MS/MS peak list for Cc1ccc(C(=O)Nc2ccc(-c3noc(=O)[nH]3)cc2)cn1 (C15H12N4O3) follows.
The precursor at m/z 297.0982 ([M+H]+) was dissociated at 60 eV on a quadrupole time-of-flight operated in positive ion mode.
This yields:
93.057(100) 92.049(62) 78.034(26) 90.034(14) 211.087(12) 65.038(12) 105.045(9) 106.052(7) 66.046(6) 79.041(5) 120.045(5) 67.042(5) 238.097(5) 133.064(4) 166.066(4) 183.093(4)
